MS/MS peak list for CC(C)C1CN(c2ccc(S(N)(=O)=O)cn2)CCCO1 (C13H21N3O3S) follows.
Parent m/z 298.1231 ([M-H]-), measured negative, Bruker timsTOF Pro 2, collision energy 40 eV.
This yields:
BIG PEAKS: 196.019 [C7H6N3O2S-] 298.124 [C13H20N3O3S-]
MID-SIZE PEAKS: 77.966 [NO2S-] 79.982 [H2NO2S-] 134.071 146.072 173.003 183.023 [C7H7N2O2S-] 184.020 [C6H6N3O2S-] 210.034 [C8H8N3O2S-] 224.050 [C9H10N3O2S-] 240.081 [C10H14N3O2S-]
SMALL PEAKS: 107.049 [C7H7O-] 133.064 160.088 171.011
CCS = 178.7
